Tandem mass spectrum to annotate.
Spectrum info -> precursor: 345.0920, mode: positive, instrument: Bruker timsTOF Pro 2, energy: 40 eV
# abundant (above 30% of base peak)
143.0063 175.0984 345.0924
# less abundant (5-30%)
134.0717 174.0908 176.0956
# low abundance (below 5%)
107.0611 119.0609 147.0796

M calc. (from [M+H]+): 345.0920 - 1.0073 = 344.0847 Da
104 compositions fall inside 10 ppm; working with C17H14ClFN4O (+2.1 ppm; RDBE 12).
Proposed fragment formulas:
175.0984 C9H11N4+, loss of C8H4ClFO
143.0063 C7H5ClF+, loss of C10H10N4O
Explained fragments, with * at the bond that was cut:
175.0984 *Nc1cccc(-c2n[nH]c(C)n2)c1
143.0063 *Cc1ccc(F)cc1Cl
So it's Cc1nc(-c2cccc(NC(=O)Cc3ccc(F)cc3Cl)c2)n[nH]1, which fits C17H14ClFN4O.
